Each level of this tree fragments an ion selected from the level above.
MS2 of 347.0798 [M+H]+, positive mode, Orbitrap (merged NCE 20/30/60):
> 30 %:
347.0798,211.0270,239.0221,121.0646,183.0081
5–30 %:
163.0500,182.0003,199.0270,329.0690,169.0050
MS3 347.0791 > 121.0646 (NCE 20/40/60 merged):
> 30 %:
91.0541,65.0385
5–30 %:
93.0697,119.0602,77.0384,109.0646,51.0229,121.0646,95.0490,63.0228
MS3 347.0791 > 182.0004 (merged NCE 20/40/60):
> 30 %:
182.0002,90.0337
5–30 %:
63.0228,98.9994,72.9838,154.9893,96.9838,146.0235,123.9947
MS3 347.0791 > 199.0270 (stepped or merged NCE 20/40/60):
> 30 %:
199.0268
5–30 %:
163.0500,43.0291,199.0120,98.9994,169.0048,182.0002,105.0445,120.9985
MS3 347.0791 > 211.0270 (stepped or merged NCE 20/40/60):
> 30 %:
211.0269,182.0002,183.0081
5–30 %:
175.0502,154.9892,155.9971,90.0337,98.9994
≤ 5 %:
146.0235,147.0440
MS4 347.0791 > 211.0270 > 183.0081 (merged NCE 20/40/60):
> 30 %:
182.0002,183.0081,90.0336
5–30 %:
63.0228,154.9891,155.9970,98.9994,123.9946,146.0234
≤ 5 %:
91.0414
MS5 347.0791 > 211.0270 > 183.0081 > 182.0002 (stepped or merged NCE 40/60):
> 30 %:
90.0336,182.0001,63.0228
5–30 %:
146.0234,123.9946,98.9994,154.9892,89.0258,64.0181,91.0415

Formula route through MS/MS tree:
C17H16ClN2O4+ -(C9H7ClN2O3)-> C8H9O+
C17H16ClN2O4+ -(C9H11NO2)-> C8H5ClNO2+
C17H16ClN2O4+ -(C9H8O2)-> C8H8ClN2O2+
C17H16ClN2O4+ -(C8H8O2)-> C9H8ClN2O2+ -(CH2N)-> C8H6ClNO2+ -(H)-> C8H5ClNO2+
Predicted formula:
C17H15ClN2O4
Predicted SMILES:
Cc1ccc(OCC(=O)NN=Cc2cc3c(cc2Cl)OCO3)cc1
Which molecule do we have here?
N'-[(6-chloro-1,3-benzodioxol-5-yl)methylene]-2-(4-methylphenoxy)acetohydrazide
